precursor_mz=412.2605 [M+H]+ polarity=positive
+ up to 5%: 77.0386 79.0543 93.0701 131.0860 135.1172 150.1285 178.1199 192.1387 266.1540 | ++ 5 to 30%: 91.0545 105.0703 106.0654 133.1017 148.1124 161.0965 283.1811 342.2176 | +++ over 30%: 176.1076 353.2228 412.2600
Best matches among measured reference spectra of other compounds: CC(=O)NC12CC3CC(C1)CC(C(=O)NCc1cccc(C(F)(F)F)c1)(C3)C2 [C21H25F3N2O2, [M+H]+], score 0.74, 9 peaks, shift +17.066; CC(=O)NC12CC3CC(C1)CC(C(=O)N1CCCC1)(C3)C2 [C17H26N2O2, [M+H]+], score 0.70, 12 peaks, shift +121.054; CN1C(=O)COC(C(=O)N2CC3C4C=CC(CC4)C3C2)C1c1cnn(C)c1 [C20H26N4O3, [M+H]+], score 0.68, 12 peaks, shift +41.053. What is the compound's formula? C24H33N3O3. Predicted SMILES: CC(=O)NC12CC3CC(C1)CC(C(=O)NCc1cccc(NC(=O)C(C)C)c1)(C3)C2. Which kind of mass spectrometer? Bruker timsTOF Pro 2. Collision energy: 20/40/60 eV combined. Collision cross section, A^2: 199.1.
